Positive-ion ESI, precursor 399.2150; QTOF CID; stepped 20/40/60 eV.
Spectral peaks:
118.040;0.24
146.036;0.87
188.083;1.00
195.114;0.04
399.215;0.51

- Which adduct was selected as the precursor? [M+H]+
- Composition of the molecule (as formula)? C20H26N6O3
- Substructures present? amide, imide, urea, pyridine, pyrazole
- What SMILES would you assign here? CC(C)n1ncc2cc(C(=O)NCCCN3C(=O)NC4(CCCC4)C3=O)cnc21
